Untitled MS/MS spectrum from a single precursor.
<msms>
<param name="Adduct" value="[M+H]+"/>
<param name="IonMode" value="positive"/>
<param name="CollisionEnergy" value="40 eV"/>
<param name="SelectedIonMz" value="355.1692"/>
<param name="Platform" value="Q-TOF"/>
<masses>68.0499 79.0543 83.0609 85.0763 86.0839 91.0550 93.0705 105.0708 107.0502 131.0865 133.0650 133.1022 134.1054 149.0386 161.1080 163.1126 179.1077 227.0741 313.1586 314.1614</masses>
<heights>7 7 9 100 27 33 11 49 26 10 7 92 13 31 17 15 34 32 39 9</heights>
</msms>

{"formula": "C17H26N2O4S", "smiles": "COc1ccc(C(C)(C)C)cc1S(=O)(=O)N1CCN(C(C)=O)CC1", "name": "1-[4-(5-tert-butyl-2-methoxybenzenesulfonyl)piperazin-1-yl]ethan-1-one"}
